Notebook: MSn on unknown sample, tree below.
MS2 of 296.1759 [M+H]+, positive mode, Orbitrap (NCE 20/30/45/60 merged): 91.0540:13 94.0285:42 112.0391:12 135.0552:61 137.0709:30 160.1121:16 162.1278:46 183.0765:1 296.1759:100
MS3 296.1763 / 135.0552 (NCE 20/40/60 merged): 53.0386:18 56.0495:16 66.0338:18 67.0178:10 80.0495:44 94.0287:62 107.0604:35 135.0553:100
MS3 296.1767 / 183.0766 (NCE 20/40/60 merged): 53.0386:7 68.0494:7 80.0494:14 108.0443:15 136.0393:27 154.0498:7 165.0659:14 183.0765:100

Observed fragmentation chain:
C18H22N3O+, minus C11H15N gives C7H7N2O+
- Formula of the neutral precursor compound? C18H21N3O
- What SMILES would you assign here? Cc1ncc(C(=O)N2CCC(Cc3ccccc3)C2)c(C)n1
